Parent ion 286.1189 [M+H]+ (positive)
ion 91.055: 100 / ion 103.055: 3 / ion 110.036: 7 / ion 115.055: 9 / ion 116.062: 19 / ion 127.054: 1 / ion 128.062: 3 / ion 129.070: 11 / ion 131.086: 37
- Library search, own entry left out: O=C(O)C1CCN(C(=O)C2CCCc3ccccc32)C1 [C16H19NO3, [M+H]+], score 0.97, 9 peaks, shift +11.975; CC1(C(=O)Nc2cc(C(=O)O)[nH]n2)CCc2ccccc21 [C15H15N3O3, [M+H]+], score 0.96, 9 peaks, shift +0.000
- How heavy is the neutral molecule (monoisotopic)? 285.1113
- Which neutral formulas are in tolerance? C15H15N3O3 (+1.0 ppm), C12H22ClF2NS (-4.7 ppm), C13H12FN7 (-7.7 ppm), C10H21FNO5P (-8.8 ppm); 29 CHNOPSFCl formulas within 10 ppm
- What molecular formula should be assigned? C15H15N3O3
- Degree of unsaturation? 10
- Proposed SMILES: O=C(O)c1n[nH]cc1NC(=O)C1CCCc2ccccc21
- MS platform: Bruker timsTOF Pro 2
- Which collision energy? 60 eV
- CCS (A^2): 246.3
